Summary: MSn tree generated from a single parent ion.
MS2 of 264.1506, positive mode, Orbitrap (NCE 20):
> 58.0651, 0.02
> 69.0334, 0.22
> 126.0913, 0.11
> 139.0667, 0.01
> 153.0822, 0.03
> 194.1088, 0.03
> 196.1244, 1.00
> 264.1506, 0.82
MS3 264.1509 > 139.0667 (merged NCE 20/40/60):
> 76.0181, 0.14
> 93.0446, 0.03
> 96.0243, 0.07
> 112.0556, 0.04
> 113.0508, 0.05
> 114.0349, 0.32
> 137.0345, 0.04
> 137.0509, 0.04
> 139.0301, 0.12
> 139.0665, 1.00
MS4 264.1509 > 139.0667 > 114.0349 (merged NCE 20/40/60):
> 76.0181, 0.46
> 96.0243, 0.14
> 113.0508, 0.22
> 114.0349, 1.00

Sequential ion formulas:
C14H19FN3O+ -(C7H11NO)-> C7H8FN2+
Question: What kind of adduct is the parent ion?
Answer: [M+H]+
Question: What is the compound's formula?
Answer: C14H18FN3O
Question: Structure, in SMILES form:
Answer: O=C(C1CC1)N1CCCN(c2cccc(F)n2)CC1
